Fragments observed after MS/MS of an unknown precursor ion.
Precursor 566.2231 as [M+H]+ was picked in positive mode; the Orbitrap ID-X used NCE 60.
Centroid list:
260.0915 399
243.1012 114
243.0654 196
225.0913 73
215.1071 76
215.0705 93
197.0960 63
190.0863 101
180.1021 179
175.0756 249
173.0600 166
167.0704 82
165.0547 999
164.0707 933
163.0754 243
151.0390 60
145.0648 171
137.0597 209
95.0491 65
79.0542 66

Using [M+H]+, the arithmetic 566.2231 - 1.0073 gives 565.2158 Da for M.
A 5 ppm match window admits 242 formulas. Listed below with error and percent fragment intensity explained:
C29H32FN5O4S -0.1 ppm, 100%
C27H35NO12 -0.2 ppm, 100%
C23H31F4N5O7 -0.2 ppm, 100%
C28H34ClF2N3O5 +0.6 ppm, 100%
C22H32N9O7P -0.7 ppm, 100%
Equal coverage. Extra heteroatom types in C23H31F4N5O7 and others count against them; C27H35NO12 stands (-0.2 ppm, RDBE 11).
Diagnostic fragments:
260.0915 C14H14NO4+, loss of C13H22O8
243.0654 C14H11O4+, loss of C13H25NO8
175.0756 C11H11O2+, loss of C16H25NO10
165.0547 C9H9O3+, loss of C18H27NO9
164.0707 C9H10NO2+, loss of C18H26O10
163.0754 C10H11O2+, loss of C17H25NO10
137.0597 C8H9O2+, loss of C19H27NO10
Natural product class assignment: Alkaloids > Tyrosine alkaloids > Terpenoid tetrahydroisoquinoline alkaloids
Common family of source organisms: Rubiaceae
Everything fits Ipecoside, C27H35NO12, SMILES C=CC1C(OC2OC(CO)C(O)C(O)C2O)OC=C(C(=O)OC)C1CC1c2cc(O)c(O)cc2CCN1C(C)=O.
